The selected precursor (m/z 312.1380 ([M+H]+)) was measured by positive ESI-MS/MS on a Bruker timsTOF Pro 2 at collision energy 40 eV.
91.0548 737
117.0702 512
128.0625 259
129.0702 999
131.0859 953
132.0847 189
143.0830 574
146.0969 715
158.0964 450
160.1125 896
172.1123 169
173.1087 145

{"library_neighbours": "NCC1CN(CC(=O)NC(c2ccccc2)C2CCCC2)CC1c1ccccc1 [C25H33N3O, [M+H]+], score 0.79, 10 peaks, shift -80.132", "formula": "C14H21N3O3S", "diagnostic_ions": "91.0548 = benzyl/tropylium", "groups": "amide; primary amine; sulfonamide; benzene ring; pyrrolidine", "smiles": "O=S(=O)(CC(=O)N1CC(CN)C(c2ccccc2)C1)NC"}
